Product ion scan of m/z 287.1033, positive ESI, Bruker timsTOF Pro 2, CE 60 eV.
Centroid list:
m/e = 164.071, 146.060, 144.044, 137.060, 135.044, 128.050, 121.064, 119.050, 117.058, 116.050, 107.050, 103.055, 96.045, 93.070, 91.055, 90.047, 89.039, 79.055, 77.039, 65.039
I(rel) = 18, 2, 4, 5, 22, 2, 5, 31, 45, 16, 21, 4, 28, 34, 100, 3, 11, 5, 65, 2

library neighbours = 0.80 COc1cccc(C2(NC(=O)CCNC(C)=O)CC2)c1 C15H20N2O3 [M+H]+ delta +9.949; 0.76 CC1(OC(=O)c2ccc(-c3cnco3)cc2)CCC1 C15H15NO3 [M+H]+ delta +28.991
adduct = [M+H]+
neutral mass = 286.0954
formula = C15H14N2O4
precursor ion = C15H15N2O4+
smiles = C(=O)(Cc1cc(C)on1)N1Cc2ccc(C(=O)O)cc2C1
